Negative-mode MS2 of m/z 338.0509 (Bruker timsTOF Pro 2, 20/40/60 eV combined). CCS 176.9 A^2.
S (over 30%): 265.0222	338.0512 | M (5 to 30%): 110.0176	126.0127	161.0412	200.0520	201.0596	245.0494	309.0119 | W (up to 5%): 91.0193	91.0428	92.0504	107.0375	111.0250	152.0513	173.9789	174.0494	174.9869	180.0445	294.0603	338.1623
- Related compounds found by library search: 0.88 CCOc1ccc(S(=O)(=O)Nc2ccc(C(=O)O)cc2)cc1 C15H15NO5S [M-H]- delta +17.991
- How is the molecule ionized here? [M-H]-
- Anyone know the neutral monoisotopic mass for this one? 339.0577
- Which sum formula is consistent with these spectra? C15H14FNO5S
- Contained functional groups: carboxylic acid; aniline nitrogen; sulfonamide; benzene ring; aryl fluoride
- What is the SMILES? CCOc1cc(S(=O)(=O)Nc2ccc(C(=O)O)cc2)ccc1F
- Which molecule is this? 4-(3-ethoxy-4-fluorobenzenesulfonamido)benzoic acid
